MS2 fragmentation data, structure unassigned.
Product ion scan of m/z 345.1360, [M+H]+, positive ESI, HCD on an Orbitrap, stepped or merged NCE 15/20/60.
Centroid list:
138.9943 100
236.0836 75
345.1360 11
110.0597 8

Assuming [M+H]+, what neutral mass results? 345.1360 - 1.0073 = 344.1287 Da.
Formula: C19H21ClN2O2, -1.3 ppm, RDBE 10 (one of 34 candidates at 5 ppm).
Formulas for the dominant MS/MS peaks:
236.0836 C13H15ClNO+, loss of C6H7NO
138.9943 C7H4ClO+, loss of C12H18N2O
110.0597 C6H8NO+, loss of C13H14ClNO
Suggested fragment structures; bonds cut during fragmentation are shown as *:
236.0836 *CC1CCN(C(=O)c2ccccc2Cl)CC1
138.9943 *C(=O)c1ccccc1Cl
110.0597 *Oc1ncccc1C
ID: c1(OCC2CCN(C(=O)c3ccccc3Cl)CC2)ncccc1C  FORMULA: C19H21ClN2O2
